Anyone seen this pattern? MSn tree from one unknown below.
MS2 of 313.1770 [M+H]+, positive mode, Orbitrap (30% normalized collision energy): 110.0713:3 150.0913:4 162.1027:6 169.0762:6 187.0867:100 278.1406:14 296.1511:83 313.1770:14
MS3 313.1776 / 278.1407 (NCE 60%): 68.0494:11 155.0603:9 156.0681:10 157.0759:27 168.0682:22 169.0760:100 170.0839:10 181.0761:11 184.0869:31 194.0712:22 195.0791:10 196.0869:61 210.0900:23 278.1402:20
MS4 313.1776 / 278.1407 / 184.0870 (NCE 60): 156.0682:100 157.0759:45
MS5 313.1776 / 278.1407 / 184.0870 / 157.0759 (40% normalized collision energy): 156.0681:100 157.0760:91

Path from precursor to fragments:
C16H21N6O+, minus H5NO gives C16H16N5+, minus C5H6N2 gives C11H10N3+, minus CHN gives C10H9N2+
Question: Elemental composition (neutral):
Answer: C16H20N6O
Question: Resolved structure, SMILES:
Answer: NC(=O)c1cnccc1N1CCC(c2nnc3n2CCC3)CC1
